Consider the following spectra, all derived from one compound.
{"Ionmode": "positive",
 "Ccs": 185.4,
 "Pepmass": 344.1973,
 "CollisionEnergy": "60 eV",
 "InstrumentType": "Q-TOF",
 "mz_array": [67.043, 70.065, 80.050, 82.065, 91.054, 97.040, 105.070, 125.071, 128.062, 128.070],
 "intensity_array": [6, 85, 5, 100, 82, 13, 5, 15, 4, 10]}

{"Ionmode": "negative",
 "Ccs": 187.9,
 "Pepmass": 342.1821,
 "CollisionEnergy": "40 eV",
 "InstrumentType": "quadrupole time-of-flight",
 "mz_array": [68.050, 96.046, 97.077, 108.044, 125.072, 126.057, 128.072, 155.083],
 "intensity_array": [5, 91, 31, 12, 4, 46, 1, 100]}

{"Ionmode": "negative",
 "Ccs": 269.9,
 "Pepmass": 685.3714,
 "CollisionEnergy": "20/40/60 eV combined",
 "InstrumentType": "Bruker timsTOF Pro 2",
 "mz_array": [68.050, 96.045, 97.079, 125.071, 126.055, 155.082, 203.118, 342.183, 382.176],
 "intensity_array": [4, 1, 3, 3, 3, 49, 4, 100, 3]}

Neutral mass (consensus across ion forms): 343.1900 from 344.1973 as [M+H]+, 343.1894 from 342.1821 as [M-H]-, 343.1893 from 685.3714 as [2M-H]-
{"formula": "C19H25N3O3", "fragments": "from the [2M-H]- precursor, 342.183 C19H24N3O3-, 203.118 C12H15N2O-, 155.082 C7H11N2O2-, 126.055 C6H8NO2-, 68.050 C4H6N-", "smiles": "O=C1COC2(CCN(C(=O)NCC3CC(c4ccccc4)C3)CC2)N1"}
